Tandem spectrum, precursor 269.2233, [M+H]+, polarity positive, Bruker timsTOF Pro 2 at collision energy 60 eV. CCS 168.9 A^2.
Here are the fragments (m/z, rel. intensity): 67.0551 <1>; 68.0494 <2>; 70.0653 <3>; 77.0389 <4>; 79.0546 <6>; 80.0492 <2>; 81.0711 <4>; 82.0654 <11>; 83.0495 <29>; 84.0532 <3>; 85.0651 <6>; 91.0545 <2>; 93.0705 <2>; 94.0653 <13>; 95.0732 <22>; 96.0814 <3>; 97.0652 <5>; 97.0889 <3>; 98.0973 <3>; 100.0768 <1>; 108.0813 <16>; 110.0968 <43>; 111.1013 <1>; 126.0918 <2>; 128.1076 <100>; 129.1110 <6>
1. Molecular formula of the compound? C15H28N2O2
2. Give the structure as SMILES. O=C(CN1CCC(CO)CC1)N1CCCCCCC1
3. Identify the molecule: 1-(azocan-1-yl)-2-[4-(hydroxymethyl)piperidin-1-yl]ethan-1-one
